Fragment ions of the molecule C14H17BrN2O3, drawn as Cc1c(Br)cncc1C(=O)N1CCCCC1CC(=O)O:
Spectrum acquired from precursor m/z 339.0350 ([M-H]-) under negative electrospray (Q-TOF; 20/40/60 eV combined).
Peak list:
78.9187 (49), 169.9612 (20), 295.0452 (100), 339.0355 (33)
Ion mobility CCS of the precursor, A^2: 170.0
